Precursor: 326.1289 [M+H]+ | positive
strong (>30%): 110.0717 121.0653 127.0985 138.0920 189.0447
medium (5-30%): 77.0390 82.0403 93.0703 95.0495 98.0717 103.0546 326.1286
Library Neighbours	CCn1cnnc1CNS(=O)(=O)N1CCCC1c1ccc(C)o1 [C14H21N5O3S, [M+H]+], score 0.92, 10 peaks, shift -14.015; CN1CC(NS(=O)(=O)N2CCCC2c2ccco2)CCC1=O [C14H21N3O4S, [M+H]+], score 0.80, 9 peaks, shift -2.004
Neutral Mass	325.1209
Formula	C13H19N5O3S
Smiles	CCn1cnnc1CNS(=O)(=O)N1CCCC1c1ccco1
Instrument	Bruker timsTOF Pro 2
Collision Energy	stepped 20/40/60 eV
Ccs	168.4
